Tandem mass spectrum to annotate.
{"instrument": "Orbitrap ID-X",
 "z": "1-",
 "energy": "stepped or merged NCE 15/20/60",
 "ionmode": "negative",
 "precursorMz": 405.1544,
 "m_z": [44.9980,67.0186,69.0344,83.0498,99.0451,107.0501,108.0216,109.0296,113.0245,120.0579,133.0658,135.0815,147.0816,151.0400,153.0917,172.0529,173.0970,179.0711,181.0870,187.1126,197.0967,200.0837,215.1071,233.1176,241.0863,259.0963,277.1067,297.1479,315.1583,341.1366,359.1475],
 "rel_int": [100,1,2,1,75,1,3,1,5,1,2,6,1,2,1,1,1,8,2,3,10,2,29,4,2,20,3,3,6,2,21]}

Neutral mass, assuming [M+HCOO]-: 405.1544 - 44.9982 = 360.1562 Da.
Within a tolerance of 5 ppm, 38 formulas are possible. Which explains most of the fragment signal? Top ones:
C21H25FO2S +0.7 ppm, 100%
C14H17FN10O -2.5 ppm, 98%
C20H24O6 -3.0 ppm, 99%
C16H20F4N4O -3.1 ppm, 99%
C16H20N6O4 +4.4 ppm, 100%
Result: C20H24O6 (-3.0 ppm, RDBE 9). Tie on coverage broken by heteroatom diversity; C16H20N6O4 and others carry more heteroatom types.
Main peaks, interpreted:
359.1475 C20H23O6-, loss of formic acid from the adduct (CH2O2)
259.0963 C15H15O4-, loss of C6H10O4
215.1071 C14H15O2-, loss of C7H10O6
99.0451 C5H7O2-, loss of C16H18O6
44.9980 CHO2-, loss of C20H24O6
Possible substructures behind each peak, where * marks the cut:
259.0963 *C1C(C)=CC(=O)C=C(C)CC2OC(=O)C(=C)C2C1O
99.0451 *OC(=O)C(C)=CC
Classification: Terpene lactones
Taken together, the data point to C12CC(C)=CC(=O)C=C(C)C(OC(=O)C(C)=CC)C(O)C1C(=C)C(=O)O2 (C20H24O6).
